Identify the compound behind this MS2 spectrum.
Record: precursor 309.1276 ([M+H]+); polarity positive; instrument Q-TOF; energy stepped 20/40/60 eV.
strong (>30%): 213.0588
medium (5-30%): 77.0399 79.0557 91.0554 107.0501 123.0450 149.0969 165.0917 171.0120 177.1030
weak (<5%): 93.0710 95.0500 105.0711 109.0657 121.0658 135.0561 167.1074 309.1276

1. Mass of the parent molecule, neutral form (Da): 308.1195
2. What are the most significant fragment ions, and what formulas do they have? 213.0588 C10H13O3S+, 171.0120 C7H7O3S+, 149.0969 C10H13O+, 121.0658 C8H9O+, 107.0501 C7H7O+, 91.0554 C7H7+, 79.0557 C6H7+, 77.0399 C6H5+
3. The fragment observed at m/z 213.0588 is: C10H13O3S+
4. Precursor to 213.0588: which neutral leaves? C5H8N2
5. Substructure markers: 77.0399 = phenyl
6. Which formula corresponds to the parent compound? C15H20N2O3S
7. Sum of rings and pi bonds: 7
8. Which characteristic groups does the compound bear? benzene ring, pyrazole
9. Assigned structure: CCCOc1ccc(S(=O)(=O)n2nc(C)cc2C)cc1C
